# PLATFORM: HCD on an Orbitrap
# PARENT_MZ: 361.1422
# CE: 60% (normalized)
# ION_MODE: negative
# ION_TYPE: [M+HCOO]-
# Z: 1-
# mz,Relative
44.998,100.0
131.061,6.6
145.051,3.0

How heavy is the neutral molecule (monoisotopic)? 316.1436. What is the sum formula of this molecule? C18H16N6. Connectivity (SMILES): Cc1nc2ccccc2n1C1CN(c2ncnc3ncccc23)C1.
